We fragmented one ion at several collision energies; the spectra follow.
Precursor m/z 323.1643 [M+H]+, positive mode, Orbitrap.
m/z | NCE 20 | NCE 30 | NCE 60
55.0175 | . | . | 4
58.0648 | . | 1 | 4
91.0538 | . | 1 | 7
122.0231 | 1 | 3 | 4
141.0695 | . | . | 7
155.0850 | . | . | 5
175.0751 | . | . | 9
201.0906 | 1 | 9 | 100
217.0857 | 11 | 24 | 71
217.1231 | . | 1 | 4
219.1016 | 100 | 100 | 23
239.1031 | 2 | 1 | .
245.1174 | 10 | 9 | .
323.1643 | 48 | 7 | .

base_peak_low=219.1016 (C13H15O3+); base_peak_high=201.0906 (C13H13O2+)
Fragments	245.1174 C15H17O3+, 219.1016 C13H15O3+, 217.0857 C13H13O3+, 201.0906 C13H13O2+
Formula	C21H22O3
Smiles	O=C1CCCC2=C1C(CCc1ccccc1)C1=C(CCCC1=O)O2
